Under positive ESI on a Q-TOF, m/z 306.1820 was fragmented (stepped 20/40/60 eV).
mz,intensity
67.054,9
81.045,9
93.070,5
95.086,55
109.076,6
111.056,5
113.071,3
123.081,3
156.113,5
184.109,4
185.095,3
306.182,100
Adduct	[M+H]+
Neutral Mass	305.1739
Precursor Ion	C16H24N3O3+
Fragments	184.109 C8H14N3O2+; 156.113 C7H14N3O+; 111.056 C5H7N2O+; 109.076 C6H9N2+; 95.086 C7H11+; 93.070 C7H9+; 81.045 C4H5N2+; 67.054 C5H7+
Formula	C16H23N3O3
Rdbe	7
Groups	amide
Smiles	CCc1noc(COC2CN(C(=O)C3CC=CCC3C)C2)n1
